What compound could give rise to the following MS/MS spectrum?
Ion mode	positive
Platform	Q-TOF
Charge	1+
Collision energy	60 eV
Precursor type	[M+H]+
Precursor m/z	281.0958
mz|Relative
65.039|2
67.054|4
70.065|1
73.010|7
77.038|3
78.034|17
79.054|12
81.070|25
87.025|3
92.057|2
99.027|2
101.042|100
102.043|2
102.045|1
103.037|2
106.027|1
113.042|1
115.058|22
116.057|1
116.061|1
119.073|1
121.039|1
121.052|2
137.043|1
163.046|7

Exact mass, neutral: 280.0882. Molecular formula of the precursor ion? C13H17N2O3S+. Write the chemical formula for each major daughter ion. 115.058 C6H11S+; 101.042 C5H9S+; 87.025 C4H7S+; 81.070 C6H9+; 79.054 C6H7+; 78.034 C5H4N+; 73.010 C3H5S+; 67.054 C5H7+. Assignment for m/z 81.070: C6H9+. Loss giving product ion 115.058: C7H6N2O3. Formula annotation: C13H16N2O3S. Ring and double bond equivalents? 7. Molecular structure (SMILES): CC1(CNC(=O)c2ccc(C(=O)O)nc2)CCCS1.
